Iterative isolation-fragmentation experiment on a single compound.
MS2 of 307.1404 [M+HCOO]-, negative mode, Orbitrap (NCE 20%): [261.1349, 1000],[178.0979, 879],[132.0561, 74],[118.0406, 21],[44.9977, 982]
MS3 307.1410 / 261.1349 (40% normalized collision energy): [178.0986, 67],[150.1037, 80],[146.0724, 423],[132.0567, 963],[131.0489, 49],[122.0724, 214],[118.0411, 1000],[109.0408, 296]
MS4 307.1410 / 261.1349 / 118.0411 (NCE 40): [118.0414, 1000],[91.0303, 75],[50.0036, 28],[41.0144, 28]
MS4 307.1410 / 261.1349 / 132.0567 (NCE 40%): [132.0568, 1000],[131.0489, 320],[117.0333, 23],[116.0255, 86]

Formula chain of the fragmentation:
C14H19N4O4-, minus CH2O2 gives C13H17N4O2-, minus C7H13NO2 gives C6H4N3-
C14H19N4O4-, minus CH2O2 gives C13H17N4O2-, minus C6H11NO2 gives C7H6N3-
{"formula": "C13H18N4O2", "smiles": "O=C(Nc1cccnc1N1CCOCC1)NC1CC1"}
